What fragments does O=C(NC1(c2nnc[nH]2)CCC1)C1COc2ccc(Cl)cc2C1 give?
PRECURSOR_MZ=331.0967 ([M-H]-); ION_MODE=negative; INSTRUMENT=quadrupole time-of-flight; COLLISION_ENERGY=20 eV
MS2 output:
109.053/211; 120.057/96; 137.083/615; 163.063/177; 167.027/140; 210.033/226; 303.066/83; 331.098/999
Collision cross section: 182.6
